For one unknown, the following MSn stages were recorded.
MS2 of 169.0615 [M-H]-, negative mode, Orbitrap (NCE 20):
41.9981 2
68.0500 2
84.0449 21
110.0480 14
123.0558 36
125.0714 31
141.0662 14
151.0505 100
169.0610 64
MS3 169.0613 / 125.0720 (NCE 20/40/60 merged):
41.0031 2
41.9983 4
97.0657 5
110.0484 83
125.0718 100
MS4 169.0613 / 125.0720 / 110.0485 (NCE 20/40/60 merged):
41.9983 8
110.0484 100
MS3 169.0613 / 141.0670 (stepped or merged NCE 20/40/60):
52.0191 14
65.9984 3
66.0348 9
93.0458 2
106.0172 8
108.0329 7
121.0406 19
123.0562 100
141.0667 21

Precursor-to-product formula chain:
C7H9N2O3-, minus CO2 gives C6H9N2O-, minus CH3 gives C5H6N2O-
C7H9N2O3-, minus CO gives C6H9N2O2-
Provide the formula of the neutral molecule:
C7H10N2O3
Resolved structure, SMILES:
CC1=NN(C)C(=O)C1CC(=O)O
